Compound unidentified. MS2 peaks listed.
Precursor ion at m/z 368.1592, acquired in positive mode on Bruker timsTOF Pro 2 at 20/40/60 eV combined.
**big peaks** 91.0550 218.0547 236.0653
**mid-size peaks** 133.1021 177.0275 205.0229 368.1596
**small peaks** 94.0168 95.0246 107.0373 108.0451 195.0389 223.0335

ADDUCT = [M+H]+
PRECURSOR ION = C18H21F3N3O2+
FORMULA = C18H20F3N3O2
RDBE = 9
SMILES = CCC(Cc1ccccc1)N(C)C(=O)c1ccc(OCC(F)(F)F)nn1
